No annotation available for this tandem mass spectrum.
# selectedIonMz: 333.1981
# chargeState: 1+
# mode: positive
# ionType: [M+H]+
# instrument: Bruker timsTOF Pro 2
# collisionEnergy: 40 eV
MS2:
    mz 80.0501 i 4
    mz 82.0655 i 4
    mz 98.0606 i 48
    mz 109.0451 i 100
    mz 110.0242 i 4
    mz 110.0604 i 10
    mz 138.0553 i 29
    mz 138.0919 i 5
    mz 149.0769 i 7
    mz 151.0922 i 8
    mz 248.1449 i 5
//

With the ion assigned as [M+H]+, the free molecule has mass 333.1981 - 1.0073 = 332.1908.
Filtering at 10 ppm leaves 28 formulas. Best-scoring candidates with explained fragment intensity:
C16H26F2N2O3 -1.0 ppm, 94%
C19H25FN2O2 +2.5 ppm, 100%
C12H22F2N8O +7.1 ppm, 86%
C16H29FN2O2S -7.7 ppm, 94%
Most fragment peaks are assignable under C19H25FN2O2, so it is kept (+2.5 ppm, RDBE 8).
Reading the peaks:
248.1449 C15H19FNO+, loss of C4H7NO
151.0922 C10H12F+, loss of C9H14N2O2
149.0769 C10H10F+, loss of C9H16N2O2
138.0553 C7H8NO2+, loss of C12H18FN
110.0604 C6H8NO+, loss of C13H18FNO
109.0451 C7H6F+, loss of C12H20N2O2; fluorobenzyl
98.0606 C5H8NO+, loss of C14H18FNO
Fragment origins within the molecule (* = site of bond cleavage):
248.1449 *C1(C(=O)NC(C)CCc2cccc(F)c2)CCC1
151.0922 *C(C)CCc1cccc(F)c1
149.0769 *C(C)CCc1cccc(F)c1
109.0451 *Cc1cccc(F)c1
Answer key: N1-cyclopropyl-N'1-[4-(3-fluorophenyl)butan-2-yl]cyclobutane-1,1-dicarboxamide (C19H25FN2O2); SMILES CC(CCc1cccc(F)c1)NC(=O)C1(C(=O)NC2CC2)CCC1
